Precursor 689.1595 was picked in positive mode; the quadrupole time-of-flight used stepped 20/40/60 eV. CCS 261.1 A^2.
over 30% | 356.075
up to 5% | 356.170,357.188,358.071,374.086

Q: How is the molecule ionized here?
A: [2M+Na]+
Q: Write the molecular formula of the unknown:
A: C14H15ClF3N3O
Q: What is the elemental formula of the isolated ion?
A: C28H30Cl2F6N6NaO2+
